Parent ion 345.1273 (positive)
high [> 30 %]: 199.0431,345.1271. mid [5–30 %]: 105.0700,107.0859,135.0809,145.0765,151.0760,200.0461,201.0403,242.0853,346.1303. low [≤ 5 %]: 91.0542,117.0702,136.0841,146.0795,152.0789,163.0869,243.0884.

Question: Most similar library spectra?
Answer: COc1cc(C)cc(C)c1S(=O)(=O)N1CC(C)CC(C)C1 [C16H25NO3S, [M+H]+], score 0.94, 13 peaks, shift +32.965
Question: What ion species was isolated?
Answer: [M+H]+
Question: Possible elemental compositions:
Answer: C18H20N2O3S (+1.6 ppm), C15H27ClF2S2 (-3.1 ppm), C13H27Cl2N2O2P (+3.8 ppm), C12H22F2N2O5S (-5.0 ppm), C18H20F4S (-6.3 ppm); 82 CHNOPSFCl formulas within 10 ppm
Question: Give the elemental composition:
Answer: C18H20N2O3S
Question: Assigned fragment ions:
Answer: 242.0853 C11H16NO3S+, 199.0431 C9H11O3S+, 145.0765 C9H9N2+, 135.0809 C9H11O+, 107.0859 C8H11+, 105.0700 C8H9+
Question: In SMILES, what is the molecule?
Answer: COc1ccc(S(=O)(=O)N2CCN=C2c2ccccc2)c(C)c1C
Question: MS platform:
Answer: Bruker timsTOF Pro 2
Question: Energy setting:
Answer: 20 eV
Question: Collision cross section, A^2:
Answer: 174.0
